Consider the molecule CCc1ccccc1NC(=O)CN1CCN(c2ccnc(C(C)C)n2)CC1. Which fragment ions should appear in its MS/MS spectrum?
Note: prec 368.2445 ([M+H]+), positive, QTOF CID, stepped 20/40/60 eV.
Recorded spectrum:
82.065 4
95.061 4
121.077 3
122.085 5
123.092 4
137.108 5
138.104 5
148.088 4
149.096 4
150.103 11
164.119 53
175.111 2
190.135 23
192.149 3
219.161 12
368.246 100
CCS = 201.9
